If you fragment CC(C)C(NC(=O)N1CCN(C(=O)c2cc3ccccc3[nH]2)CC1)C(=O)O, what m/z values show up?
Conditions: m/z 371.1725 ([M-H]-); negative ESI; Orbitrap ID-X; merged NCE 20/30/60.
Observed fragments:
{"mz_array": [41.998, 99.044, 116.050, 142.050, 228.112, 371.170],
 "intensity_array": [31, 8, 6, 100, 10, 4],
 "annotation": ["CNO-", "", "", "", "", ""]}
